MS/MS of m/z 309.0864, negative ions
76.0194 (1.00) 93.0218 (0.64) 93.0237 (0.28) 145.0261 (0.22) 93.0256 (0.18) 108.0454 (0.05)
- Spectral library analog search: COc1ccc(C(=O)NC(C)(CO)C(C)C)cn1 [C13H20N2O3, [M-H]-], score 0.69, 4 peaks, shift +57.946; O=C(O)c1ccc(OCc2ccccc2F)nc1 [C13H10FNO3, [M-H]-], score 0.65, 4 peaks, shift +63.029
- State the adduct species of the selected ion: [M-H]-
- What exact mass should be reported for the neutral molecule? 310.0929
- Best-fit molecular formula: C15H13F3N2O2
- What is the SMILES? COc1ccc(C(=O)NCc2cccc(C(F)(F)F)c2)cn1
- Instrument: Bruker timsTOF Pro 2
- CE: 60 eV
- CCS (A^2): 171.8
